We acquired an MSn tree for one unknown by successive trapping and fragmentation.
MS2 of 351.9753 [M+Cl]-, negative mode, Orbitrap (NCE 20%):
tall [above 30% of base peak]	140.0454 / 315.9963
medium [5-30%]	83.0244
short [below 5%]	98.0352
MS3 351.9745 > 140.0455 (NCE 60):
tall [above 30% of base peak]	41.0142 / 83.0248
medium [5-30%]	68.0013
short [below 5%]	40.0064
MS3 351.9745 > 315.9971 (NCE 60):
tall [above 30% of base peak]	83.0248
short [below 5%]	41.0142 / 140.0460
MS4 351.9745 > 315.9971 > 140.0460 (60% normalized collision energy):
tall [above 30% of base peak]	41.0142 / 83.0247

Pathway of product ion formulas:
C11H12Cl2N3O2S2- -(C6H6Cl2S2)-> C5H6N3O2-
C11H12Cl2N3O2S2- -(ClH)-> C11H11ClN3O2S2- -(C6H5ClS2)-> C5H6N3O2-
Formula: C11H12ClN3O2S2
Smiles: CC(=O)NC1=NN(C(C)=O)C(C)(c2ccc(Cl)s2)S1
